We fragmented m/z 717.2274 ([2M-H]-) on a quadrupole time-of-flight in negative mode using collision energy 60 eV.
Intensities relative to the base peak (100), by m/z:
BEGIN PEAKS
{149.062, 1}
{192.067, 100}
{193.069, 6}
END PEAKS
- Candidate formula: C19H18FNO5
- Annotation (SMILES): O=C(NCC(C(=O)O)c1ccc(F)cc1)c1cccc2c1OCCCO2
